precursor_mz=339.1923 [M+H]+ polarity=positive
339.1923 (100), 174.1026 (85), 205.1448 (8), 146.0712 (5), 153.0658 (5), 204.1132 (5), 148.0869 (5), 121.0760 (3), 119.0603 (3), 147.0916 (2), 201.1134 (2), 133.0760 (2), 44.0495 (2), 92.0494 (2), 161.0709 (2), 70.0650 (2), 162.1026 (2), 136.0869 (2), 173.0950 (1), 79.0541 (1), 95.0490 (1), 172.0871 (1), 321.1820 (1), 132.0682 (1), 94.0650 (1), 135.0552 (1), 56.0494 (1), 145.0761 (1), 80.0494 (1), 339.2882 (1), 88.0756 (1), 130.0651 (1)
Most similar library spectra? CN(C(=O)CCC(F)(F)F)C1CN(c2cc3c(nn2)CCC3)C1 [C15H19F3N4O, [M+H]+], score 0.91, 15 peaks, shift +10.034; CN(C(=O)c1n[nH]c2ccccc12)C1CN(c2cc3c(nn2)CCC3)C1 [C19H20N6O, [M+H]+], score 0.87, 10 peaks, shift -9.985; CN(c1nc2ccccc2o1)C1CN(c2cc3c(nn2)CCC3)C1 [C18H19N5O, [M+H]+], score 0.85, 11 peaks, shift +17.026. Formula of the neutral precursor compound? C18H22N6O. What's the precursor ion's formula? C18H23N6O+. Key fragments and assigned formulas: 205.1448 C11H17N4+, 204.1132 C11H14N3O+, 174.1026 C10H12N3+, 148.0869 C8H10N3+, 146.0712 C8H8N3+. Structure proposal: CN(C(=O)c1cc(C2CC2)[nH]n1)C1CN(c2cc3c(nn2)CCC3)C1. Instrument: Orbitrap ID-X. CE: stepped or merged NCE 20/45/60.
